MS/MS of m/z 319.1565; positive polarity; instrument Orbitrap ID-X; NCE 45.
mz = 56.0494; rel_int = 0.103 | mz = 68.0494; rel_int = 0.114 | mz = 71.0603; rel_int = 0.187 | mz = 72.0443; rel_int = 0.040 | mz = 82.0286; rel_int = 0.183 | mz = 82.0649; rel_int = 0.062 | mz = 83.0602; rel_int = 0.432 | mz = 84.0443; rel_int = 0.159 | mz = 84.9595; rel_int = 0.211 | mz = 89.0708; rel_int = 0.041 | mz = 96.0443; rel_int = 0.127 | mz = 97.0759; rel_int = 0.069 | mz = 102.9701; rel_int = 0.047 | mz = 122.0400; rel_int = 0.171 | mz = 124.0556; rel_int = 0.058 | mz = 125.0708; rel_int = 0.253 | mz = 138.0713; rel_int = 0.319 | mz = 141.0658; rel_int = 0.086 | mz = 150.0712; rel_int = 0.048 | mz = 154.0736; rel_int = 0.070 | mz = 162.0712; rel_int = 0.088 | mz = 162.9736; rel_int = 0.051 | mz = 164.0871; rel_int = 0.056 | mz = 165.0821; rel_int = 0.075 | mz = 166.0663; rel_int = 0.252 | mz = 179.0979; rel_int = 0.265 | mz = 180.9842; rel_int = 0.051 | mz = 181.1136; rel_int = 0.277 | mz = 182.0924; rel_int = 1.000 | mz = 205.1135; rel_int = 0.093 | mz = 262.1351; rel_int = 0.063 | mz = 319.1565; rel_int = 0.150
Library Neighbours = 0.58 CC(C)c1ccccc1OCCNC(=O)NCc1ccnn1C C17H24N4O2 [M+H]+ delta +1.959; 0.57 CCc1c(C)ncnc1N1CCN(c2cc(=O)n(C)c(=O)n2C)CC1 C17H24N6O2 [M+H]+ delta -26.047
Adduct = [M+H]+
Neutral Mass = 318.1492
Formula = C16H19FN4O2
Fragments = 182.0924 C8H12N3O2+; 181.1136 C10H14FN2+; 179.0979 C10H12FN2+; 138.0713 C8H9FN+; 83.0602 C4H7N2+
Rdbe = 9
Smiles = Cn1c(N2CCN(c3ccccc3F)CC2)cc(=O)n(C)c1=O
